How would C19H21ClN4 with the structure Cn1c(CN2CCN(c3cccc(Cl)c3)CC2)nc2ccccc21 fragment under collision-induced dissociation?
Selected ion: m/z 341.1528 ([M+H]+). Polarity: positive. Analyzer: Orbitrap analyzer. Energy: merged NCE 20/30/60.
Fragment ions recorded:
>30%: 70.0649; 145.0759; 166.0417; 209.0841; 341.1527
5-30%: 138.0104; 194.0605
<5%: 42.0338; 133.0759
